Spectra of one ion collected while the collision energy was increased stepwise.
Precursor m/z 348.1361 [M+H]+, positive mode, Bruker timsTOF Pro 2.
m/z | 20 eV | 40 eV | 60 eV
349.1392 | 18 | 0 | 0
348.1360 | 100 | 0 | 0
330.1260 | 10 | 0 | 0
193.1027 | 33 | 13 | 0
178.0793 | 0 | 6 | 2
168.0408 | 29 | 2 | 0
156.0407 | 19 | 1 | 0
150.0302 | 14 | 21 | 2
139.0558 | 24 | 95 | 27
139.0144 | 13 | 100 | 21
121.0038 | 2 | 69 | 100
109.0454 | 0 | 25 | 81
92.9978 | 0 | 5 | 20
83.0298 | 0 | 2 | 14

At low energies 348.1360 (C17H19FN3O4+) dominates the spectrum; 121.0038 (C5HN2O2+) does so at high energies.
Fragments	193.1027 C12H14FO+, 168.0408 C6H6N3O3+, 156.0407 C5H6N3O3+, 150.0302 C6H4N3O2+, 139.0558 C8H8FO+, 139.0144 C5H3N2O3+, 121.0038 C5HN2O2+, 109.0454 C7H6F+
Formula	C17H18FN3O4
Smiles	COc1c(F)cccc1CC1CCCN1C(=O)c1cc(C(=O)O)[nH]n1
